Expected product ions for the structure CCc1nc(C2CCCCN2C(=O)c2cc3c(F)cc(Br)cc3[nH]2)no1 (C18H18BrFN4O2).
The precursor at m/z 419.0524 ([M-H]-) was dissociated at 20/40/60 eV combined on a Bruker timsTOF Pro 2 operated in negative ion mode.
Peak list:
Tall (>30%)	97.0405,321.0039,419.0520
Medium (5-30%)	78.9186,210.9438,211.9514,254.9575,345.9998,363.0249
Short (<5%)	236.9469,266.9565,292.9726,318.9886,392.0401
